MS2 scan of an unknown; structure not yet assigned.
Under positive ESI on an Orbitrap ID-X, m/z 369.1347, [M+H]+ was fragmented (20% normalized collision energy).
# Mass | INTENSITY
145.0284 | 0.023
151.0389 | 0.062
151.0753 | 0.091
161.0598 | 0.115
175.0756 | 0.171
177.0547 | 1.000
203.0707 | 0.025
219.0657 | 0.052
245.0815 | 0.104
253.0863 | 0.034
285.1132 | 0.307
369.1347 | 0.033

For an [M+H]+ ion, the uncharged species has mass 369.1347 - 1.0073 = 368.1274 Da.
Mass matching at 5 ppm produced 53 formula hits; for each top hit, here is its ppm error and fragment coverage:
C18H21FO7 +0.8 ppm, 98%
C14H20N6O4S +2.0 ppm, 100%
C21H20O6 +3.9 ppm, 100%
Coverage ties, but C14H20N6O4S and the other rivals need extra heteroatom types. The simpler C21H20O6 is right (+3.9 ppm; RDBE 12).
The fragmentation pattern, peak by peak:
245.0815 C14H13O4+, loss of C7H8O2
219.0657 C12H11O4+, loss of C9H10O2
177.0547 C10H9O3+, loss of C11H12O3; feruloyl acylium
175.0756 C11H11O2+, loss of C10H10O4
161.0598 C10H9O2+, loss of C11H12O4
151.0753 C9H11O2+, loss of C12H10O4
Assigned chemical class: Diarylheptanoids / Linear diarylheptanoids
Spectrum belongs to curcumin (C21H20O6); structure given as COc1cc(C=CC(=O)CC(=O)C=Cc2ccc(O)c(OC)c2)ccc1O.
